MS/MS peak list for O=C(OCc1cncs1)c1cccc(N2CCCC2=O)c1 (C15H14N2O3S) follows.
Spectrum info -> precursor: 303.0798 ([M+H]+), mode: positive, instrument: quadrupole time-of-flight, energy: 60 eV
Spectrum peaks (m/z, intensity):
mz,intensity
70.996,11
98.006,100
104.050,3
117.058,5
132.045,3
160.076,8
